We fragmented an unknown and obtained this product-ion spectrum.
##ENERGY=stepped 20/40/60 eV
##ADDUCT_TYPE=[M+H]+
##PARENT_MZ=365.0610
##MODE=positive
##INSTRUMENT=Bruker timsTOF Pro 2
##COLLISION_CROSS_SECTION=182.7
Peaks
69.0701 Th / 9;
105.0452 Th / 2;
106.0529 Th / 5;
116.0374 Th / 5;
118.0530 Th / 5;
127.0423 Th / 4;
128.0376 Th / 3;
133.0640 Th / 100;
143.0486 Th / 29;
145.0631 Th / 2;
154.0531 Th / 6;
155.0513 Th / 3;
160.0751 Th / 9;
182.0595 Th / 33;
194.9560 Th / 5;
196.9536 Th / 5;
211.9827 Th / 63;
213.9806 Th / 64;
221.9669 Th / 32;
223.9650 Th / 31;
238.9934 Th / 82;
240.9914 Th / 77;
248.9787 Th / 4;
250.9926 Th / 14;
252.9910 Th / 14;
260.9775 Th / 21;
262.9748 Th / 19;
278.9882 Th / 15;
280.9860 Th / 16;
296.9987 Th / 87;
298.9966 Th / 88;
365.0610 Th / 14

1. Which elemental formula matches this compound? C15H17BrN4O2
2. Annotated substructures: amide; benzene ring; aryl bromide
3. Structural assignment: O=C(COC1CCCC1)Nc1cc(Br)ccc1-n1cncn1
4. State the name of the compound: N-[5-bromo-2-(1H-1,2,4-triazol-1-yl)phenyl]-2-(cyclopentyloxy)acetamide
